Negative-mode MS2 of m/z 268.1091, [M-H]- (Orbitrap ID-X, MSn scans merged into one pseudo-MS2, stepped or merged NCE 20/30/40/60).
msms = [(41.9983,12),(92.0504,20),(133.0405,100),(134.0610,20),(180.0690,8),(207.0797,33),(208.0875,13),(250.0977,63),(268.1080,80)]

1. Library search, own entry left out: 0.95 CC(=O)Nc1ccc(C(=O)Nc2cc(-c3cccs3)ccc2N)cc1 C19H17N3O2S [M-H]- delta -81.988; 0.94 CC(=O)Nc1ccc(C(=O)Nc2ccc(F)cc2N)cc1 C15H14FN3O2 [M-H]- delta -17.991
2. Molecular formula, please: C15H15N3O2
3. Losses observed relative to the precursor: H2O (water) to 250.0977
4. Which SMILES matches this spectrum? CC(=O)Nc1ccc(C(=O)Nc2ccccc2N)cc1
5. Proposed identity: Tacedinaline
